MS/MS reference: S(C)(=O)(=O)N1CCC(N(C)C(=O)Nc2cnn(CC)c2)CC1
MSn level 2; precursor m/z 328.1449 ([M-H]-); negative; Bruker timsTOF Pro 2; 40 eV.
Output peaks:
# medium (5-30%)
63.963,93.997,105.998,108.021,110.071
# large (>30%)
78.986,84.082,191.086
